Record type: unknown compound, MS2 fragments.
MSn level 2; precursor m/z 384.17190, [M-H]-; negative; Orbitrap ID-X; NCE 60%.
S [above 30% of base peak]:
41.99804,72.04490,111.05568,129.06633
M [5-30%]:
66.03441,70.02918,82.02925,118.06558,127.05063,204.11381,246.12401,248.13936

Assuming [M-H]-, subtracting the adduct gives 384.17190 + 1.0073 = 385.1792 Da for the neutral.
42 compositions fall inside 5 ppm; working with C21H24FN3O3 (-2.6 ppm; RDBE 11).
Explaining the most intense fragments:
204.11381 C11H14N3O-, loss of C10H9FO2
129.06633 C5H9N2O2-, loss of C16H14FNO
127.05063 C5H7N2O2-, loss of C16H16FNO
111.05568 C5H7N2O-, loss of C16H16FNO2
82.02925 C4H4NO-, loss of C17H19FN2O2
72.04490 C3H6NO-, loss of C18H17FN2O2
41.99804 CNO-, loss of C20H23FN2O2; cyanate
Putative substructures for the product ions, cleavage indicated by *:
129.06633 *NC(=O)C1CC(O)CN1*
127.05063 *NC(=O)C1CC(O)CN1*
82.02925 *C1CC(O)CN1*
Compound: CCc1cnccc1CNC(=O)C1CC(O)CN1C(=O)Cc1ccccc1F; Formula: C21H24FN3O3
